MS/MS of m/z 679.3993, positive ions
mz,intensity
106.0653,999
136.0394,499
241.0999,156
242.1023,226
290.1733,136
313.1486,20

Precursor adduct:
[2M+H]+
Neutral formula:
C20H25N3O2
Report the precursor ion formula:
C40H51N6O4+
Which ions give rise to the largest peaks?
136.0394 C7H6NO2+, 106.0653 C7H8N+
Detected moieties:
amide, tertiary amine, benzene ring, pyridine
Inferred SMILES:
Cc1cc(=O)[nH]cc1C(=O)Nc1ccc(CN2CCCCCC2)cc1
MS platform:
Bruker timsTOF Pro 2
CE:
60 eV
Collision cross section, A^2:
266.3
